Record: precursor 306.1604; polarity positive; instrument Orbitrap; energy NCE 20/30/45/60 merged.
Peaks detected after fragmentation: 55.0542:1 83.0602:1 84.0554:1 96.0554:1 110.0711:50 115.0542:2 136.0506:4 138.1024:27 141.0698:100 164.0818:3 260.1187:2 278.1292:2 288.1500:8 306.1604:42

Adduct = [M+H]+
Formula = C19H19N3O
Smiles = C(=O)(Cc1ccc2ccccc2c1)Nc1cc(C2CCC2)[nH]n1
Name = CDK5 inhibitor 20-223
